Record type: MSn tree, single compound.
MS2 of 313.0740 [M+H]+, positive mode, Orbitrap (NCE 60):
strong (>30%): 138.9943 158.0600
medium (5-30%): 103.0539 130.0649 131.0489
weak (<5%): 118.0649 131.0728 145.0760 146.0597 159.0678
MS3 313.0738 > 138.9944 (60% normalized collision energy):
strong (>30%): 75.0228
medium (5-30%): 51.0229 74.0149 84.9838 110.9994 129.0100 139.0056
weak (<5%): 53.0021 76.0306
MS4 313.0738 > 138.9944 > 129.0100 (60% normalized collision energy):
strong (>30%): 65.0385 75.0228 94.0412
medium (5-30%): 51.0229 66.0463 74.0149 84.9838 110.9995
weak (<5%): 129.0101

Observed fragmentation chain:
C17H14ClN2O2+ -(C10H10N2O)-> C7H4ClO+
{"formula": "C17H13ClN2O2", "smiles": "O=C(NCc1ccc(-c2ccco2)nc1)c1ccccc1Cl"}
